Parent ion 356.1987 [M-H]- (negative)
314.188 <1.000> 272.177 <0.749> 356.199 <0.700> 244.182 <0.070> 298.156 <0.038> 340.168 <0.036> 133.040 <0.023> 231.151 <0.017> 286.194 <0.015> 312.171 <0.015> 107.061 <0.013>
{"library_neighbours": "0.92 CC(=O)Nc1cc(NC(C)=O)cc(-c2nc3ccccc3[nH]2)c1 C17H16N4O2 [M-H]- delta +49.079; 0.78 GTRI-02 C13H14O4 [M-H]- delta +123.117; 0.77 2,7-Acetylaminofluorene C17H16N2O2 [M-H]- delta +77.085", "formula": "C20H27N3O3", "fragments": "340.168 C19H22N3O3-; 314.188 C18H24N3O2-; 298.156 C17H20N3O2-; 272.177 C16H22N3O-; 244.182 C15H22N3-", "groups": "amide, benzene ring, piperidine", "smiles": "CC(=O)Nc1cc(NC(C)=O)cc(C(=O)N2CCC3CCCCC3C2)c1", "instrument": "Bruker timsTOF Pro 2", "collision_energy": "40 eV", "ccs": "194.4"}
